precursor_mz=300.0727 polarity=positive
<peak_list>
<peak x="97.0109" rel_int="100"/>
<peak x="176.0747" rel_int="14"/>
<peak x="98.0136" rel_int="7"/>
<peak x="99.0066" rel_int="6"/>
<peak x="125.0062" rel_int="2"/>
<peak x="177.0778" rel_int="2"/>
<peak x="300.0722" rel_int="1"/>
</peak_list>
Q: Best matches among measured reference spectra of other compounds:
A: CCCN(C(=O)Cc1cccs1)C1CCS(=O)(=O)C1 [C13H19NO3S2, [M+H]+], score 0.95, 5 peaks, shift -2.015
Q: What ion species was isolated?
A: [M+H]+
Q: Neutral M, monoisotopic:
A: 299.0650
Q: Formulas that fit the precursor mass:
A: C12H17Cl2F2NO (-0.3 ppm), C13H17NO3S2 (+1.5 ppm), C8H10ClN9O2 (+2.8 ppm), C7H13F4NO7 (+8.7 ppm), C11H16F3NOS2 (+9.6 ppm); 43 CHNOPSFCl formulas within 10 ppm
Q: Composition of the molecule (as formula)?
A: C13H17NO3S2
Q: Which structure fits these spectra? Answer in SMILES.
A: O=C(Cc1cccs1)N(C1CC1)C1CCS(=O)(=O)C1
Q: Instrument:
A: Bruker timsTOF Pro 2
Q: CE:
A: stepped 20/40/60 eV
Q: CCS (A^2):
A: 161.9
